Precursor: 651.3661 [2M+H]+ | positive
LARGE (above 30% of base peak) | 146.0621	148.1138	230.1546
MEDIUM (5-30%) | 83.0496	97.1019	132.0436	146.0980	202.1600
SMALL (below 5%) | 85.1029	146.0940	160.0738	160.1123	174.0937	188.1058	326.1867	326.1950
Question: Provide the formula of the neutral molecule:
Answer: C19H23N3O2
Question: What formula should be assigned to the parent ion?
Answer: C38H47N6O4+
Question: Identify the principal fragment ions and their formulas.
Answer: 202.1600 C14H20N+, 148.1138 C10H14N+, 146.0621 C9H8NO+, 97.1019 C7H13+, 83.0496 C5H7O+
Question: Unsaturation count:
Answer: 10
Question: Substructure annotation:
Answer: amide; benzene ring; pyrimidine
Question: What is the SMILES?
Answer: CC1(C)C(C(=O)Nc2cccc(Cn3cccnc3=O)c2)C1(C)C
Question: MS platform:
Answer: Bruker timsTOF Pro 2
Question: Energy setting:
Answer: 60 eV
Question: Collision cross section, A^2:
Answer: 258.2
